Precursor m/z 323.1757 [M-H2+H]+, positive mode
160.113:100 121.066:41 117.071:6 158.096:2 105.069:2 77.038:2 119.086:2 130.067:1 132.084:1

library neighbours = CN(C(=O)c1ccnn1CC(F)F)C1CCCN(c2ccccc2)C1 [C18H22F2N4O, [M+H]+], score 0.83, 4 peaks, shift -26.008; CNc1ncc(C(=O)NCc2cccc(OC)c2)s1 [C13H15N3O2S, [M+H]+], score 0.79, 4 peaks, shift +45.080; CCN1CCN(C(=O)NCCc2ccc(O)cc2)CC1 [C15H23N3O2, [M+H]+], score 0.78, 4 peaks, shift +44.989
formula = C20H24N2O2
rdbe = 10
groups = amide; methoxy; tertiary amine; benzene ring
name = N-[(4-methoxyphenyl)methyl]-2-(1,2,3,4-tetrahydroisoquinolin-2-yl)propanamide
smiles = COc1ccc(CNC(=O)C(C)N2CCc3ccccc3C2)cc1
instrument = Bruker timsTOF Pro 2
collision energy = 40 eV
ccs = 182.4
